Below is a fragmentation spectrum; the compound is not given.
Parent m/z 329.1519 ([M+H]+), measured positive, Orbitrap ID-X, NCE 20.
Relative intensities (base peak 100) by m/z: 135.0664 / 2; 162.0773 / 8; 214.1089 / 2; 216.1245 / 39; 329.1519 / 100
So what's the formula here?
C16H17FN6O
Structure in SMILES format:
Cc1nnc2c(N3CCC(COc4ccc(F)cn4)C3)nccn12
What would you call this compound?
5-fluoro-2-[(1-{3-methyl-[1,2,4]triazolo[4,3-a]pyrazin-8-yl}pyrrolidin-3-yl)methoxy]pyridine
